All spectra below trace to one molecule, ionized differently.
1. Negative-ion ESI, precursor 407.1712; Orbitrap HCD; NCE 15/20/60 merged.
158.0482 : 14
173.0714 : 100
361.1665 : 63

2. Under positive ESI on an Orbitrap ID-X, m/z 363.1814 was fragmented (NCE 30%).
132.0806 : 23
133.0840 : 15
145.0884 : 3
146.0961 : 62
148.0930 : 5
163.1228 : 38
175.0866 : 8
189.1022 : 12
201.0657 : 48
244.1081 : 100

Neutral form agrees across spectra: 362.1730 from 407.1712 as [M+HCOO]-, 362.1741 from 363.1814 as [M+H]+.
Molecular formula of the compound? C21H22N4O2. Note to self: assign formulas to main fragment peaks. from the [M+H]+ precursor, 244.1081 C13H14N3O2+; 201.0657 C11H9N2O2+; 163.1228 C10H15N2+; 146.0961 C10H12N+; 132.0806 C9H10N+. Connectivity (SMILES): Cn1c(=O)ccc2ccc(NC(=O)NCCN3CCc4ccccc43)cc21.
